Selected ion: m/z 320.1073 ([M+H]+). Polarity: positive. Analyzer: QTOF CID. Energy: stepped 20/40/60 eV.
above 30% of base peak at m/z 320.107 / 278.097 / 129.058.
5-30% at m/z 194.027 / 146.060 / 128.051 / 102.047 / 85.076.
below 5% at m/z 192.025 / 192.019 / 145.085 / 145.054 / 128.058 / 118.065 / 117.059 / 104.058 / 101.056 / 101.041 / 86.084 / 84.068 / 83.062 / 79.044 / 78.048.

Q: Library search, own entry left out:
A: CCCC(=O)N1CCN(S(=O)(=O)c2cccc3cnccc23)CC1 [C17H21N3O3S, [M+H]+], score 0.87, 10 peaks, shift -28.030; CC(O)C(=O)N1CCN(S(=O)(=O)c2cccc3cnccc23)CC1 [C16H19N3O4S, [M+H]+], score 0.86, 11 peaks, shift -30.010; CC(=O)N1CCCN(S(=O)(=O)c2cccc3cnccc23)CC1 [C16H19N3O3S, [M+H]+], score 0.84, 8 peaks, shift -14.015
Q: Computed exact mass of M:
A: 319.0991
Q: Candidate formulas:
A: C13H22NO4PS (-2.2 ppm), C15H17N3O3S (+3.0 ppm), C14H20Cl2FN3 (-5.7 ppm), C10H18ClN7OS (+5.7 ppm), C17H15F2NO3 (-6.2 ppm); 61 CHNOPSFCl formulas within 10 ppm
Q: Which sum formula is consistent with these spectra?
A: C15H17N3O3S
Q: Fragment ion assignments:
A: 278.097 C13H16N3O2S+; 194.027 C9H8NO2S+; 129.058 C9H7N+; 128.051 C9H6N+; 85.076 C4H9N2+
Q: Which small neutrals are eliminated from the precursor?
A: C2H2O (ketene) to 278.097
Q: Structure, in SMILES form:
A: c1ccc(S(=O)(=O)N2CCN(C(C)=O)CC2)c2ccncc12
